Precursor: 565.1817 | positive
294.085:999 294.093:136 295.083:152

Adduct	[2M+Na]+
Formula	C14H13N3O3
Precursor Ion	C28H26N6NaO6+
Instrument	Bruker timsTOF Pro 2
Collision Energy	20 eV
